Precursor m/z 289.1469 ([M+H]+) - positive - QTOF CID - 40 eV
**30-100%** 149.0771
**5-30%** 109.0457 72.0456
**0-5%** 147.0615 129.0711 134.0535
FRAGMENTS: 149.0771 C10H10F+; 147.0615 C10H8F+; 109.0457 C7H6F+; 72.0456 C3H6NO+
FORMULA: C15H17FN4O
RDBE: 9
SMILES: O=C(CCn1cncn1)NC1CCCc2c(F)cccc21
